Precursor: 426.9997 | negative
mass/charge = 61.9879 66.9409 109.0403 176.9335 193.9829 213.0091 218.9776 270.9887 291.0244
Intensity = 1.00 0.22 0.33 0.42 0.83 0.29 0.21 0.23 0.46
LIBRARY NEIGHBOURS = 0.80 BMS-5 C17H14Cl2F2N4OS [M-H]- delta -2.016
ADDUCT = [M-H]-
CANDIDATE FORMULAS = C21H8F4N2S2 (+1.1 ppm), C17H12Cl2F2N4OS (-1.7 ppm), C13H15F2N2O6PS2 (-1.7 ppm); 169 CHNOPSFCl formulas within 5 ppm
FORMULA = C17H12Cl2F2N4OS
SMILES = O=C(Nc1ncc(-c2cc(C(F)F)nn2-c2c(Cl)cccc2Cl)s1)C1CC1
NAME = BMS-3
INSTRUMENT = Orbitrap ID-X
COLLISION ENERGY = NCE 60%
